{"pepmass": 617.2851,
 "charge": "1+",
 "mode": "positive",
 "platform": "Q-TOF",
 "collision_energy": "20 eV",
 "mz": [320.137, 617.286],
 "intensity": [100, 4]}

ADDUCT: [2M+Na]+
FORMULA: C17H19N3O2
FRAGMENTS: 320.137 C17H19N3NaO2+
